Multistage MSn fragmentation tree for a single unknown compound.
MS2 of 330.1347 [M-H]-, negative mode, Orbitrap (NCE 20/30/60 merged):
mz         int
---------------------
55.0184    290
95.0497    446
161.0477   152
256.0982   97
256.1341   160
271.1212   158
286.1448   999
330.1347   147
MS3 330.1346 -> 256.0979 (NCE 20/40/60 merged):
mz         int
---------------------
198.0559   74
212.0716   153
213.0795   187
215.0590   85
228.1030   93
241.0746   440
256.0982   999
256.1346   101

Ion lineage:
C18H20NO5- -(C3H6O2)-> C15H14NO3-
- Which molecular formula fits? C18H21NO5
- Propose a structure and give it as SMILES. COc1cc2c(cc1OC)CN(C(C)c1ccc(C(=O)O)o1)CC2
- Putative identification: 5-[1-(6,7-dimethoxy-1,2,3,4-tetrahydroisoquinolin-2-yl)ethyl]furan-2-carboxylic acid
